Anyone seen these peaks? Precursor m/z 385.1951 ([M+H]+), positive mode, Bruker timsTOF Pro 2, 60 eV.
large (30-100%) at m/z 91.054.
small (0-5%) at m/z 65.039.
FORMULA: C20H22F2N6
PRECURSOR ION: C20H23F2N6+
DIAGNOSTIC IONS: 91.054 = benzyl/tropylium
SMILES: FC(F)c1nnc2ccc(N3CC4CCN(Cc5ccccc5)CC4C3)nn12
